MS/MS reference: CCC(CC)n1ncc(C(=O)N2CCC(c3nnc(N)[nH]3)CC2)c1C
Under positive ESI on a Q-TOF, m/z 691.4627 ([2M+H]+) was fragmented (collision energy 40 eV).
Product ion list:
{109.0388, 4}
{153.1378, 2}
{179.1190, 57}
{194.1057, 13}
{346.2353, 100}
